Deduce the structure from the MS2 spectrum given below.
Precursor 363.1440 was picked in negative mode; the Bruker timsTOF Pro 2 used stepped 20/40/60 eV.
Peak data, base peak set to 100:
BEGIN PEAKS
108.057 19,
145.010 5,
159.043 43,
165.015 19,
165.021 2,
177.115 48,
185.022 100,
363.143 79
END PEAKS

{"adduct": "[M-H]-", "neutral_mass": "364.1511", "precursor_ion": "C18H18F3N4O-", "formula": "C18H19F3N4O", "rdbe": "10", "smiles": "Cc1nccc(N2CCN(C(=O)Cc3cccc(C(F)(F)F)c3)CC2)n1"}
